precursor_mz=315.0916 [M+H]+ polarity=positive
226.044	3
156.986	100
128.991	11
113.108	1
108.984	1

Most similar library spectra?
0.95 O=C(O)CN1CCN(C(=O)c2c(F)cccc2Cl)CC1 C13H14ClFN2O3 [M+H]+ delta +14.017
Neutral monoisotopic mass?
314.0833
Which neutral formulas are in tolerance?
C10H17F2N2O5P (0.0 ppm), C13H21Cl2FO3 (-2.7 ppm), C14H16ClFN2O3 (+3.1 ppm); 66 CHNOPSFCl formulas within 10 ppm
MolecularFormula:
C14H16ClFN2O3
Compute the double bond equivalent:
7
Best-matching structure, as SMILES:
CC(C(=O)O)N1CCN(C(=O)c2ccc(F)cc2Cl)CC1
Which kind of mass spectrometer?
Bruker timsTOF Pro 2
Which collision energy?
40 eV
CCS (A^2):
171.6
